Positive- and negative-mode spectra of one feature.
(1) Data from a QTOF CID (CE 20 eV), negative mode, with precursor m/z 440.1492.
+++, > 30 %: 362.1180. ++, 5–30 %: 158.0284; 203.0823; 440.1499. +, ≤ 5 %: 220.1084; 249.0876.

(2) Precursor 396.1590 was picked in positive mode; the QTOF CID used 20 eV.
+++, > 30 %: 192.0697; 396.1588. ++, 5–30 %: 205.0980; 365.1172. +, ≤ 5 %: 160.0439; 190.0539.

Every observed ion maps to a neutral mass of 395.1510 from 440.1492 as [M+HCOO]-; 395.1517 from 396.1590 as [M+H]+.
Formula: C18H25N3O5S
Fragments: from the [M+H]+ precursor, 365.1172 C17H21N2O5S+; 205.0980 C11H13N2O2+; 192.0697 C7H14NO3S+
Smiles: CNC(=O)c1cccc(CCNC(=O)N2CC3C(OC)CS(=O)(=O)C3C2)c1
